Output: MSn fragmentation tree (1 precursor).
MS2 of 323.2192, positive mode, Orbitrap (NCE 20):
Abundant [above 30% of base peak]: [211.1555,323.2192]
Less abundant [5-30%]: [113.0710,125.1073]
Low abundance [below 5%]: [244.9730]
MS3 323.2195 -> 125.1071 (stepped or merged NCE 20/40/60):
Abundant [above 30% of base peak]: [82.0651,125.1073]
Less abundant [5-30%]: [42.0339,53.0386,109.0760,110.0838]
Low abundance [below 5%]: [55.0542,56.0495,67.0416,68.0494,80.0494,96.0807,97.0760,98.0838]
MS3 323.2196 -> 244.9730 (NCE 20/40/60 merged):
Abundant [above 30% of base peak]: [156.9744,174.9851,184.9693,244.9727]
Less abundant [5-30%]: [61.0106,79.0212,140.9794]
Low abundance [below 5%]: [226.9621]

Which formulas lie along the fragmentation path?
C15H27N6O2+ -(C8H14N4O2)-> C7H13N2+
ADDUCT	[M+H]+
FORMULA	C15H26N6O2
SMILES	C1CN(CCN2CCNC2=O)CCN1Cc1noc(C(C)C)n1
